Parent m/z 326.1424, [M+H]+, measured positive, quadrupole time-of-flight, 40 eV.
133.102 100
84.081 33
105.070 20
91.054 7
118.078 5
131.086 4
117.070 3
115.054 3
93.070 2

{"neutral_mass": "325.1348", "candidate_formulas": "C16H23NO4S (+1.1 ppm), C13H21F2NO6 (+4.4 ppm), C14H22F3NO2S (+8.6 ppm), C12H25ClN3O3P (+9.0 ppm); 37 CHNOPSFCl formulas within 10 ppm", "formula": "C16H23NO4S", "precursor_ion": "C16H24NO4S+", "fragments": "133.102 C10H13+; 118.078 C9H10+; 84.081 C5H10N+", "diagnostic_ions": "84.081 = tetrahydropyridinium (piperidine type)", "groups": "carboxylic acid; sulfonamide; benzene ring; piperidine", "smiles": "Cc1cc(C)c(C)c(S(=O)(=O)N2CCCCC2C(=O)O)c1C"}
